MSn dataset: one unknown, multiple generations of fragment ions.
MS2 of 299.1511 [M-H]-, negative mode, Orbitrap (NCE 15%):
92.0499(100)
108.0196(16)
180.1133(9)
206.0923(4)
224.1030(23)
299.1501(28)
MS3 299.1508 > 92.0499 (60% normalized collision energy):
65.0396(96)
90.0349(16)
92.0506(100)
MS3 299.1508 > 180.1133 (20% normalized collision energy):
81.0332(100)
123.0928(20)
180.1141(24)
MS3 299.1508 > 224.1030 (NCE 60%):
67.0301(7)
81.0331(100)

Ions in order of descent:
C16H19N4O2- -(C10H13N3O2)-> C6H6N-
C16H19N4O2- -(C7H5NO)-> C9H14N3O-
{"formula": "C16H20N4O2", "smiles": "O=C(Nc1ccccc1)Nc1cnn(CC2CCOCC2)c1"}
